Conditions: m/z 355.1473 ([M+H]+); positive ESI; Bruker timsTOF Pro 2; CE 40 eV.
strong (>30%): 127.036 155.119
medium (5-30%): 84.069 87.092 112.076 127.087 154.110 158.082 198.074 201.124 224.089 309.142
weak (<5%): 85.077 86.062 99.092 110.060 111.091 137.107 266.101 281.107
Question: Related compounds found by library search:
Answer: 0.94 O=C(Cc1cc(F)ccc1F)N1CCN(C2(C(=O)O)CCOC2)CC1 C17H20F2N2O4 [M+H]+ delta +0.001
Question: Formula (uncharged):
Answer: C17H20F2N2O4
Question: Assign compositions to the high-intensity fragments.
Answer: 224.089 C12H12F2NO+; 155.119 C8H15N2O+; 127.036 C7H5F2+
Question: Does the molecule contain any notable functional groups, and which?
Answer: carboxylic acid, amide, tertiary amine, benzene ring, piperazine, aryl fluoride
Question: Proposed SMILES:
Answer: C1CN(C(=O)Cc2cccc(F)c2F)CCN1C1(C(=O)O)CCOC1
